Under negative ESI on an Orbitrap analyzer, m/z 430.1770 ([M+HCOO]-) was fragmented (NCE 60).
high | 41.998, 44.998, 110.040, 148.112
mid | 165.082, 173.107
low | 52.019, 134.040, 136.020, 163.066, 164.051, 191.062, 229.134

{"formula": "C21H24FN3O3", "fragments": "173.107 C11H13N2-, 165.082 C9H10FN2-, 148.112 C10H14N-, 110.040 C6H5FN-, 44.998 CHO2-, 41.998 CNO-", "rdbe": "11", "smiles": "CC(C)(C)c1ccc(NC(=O)NCC2CN(c3ccc(F)cc3)C(=O)O2)cc1"}
